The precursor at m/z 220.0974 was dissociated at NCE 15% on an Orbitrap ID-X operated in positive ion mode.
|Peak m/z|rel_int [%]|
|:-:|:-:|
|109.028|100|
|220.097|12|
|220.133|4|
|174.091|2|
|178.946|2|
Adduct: [M+H-H2O]+
Neutral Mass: 237.1001
Candidate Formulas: C9H16FNO5 (-2.4 ppm), C12H15NO4 (+2.4 ppm), C13H11N5 (-3.2 ppm), C10H17F2NOS (+3.4 ppm)
Formula: C12H15NO4
Fragments: 109.028 C6H5O2+
Smiles: Cc1ccoc1C(=O)NC1CCC(C(=O)O)C1
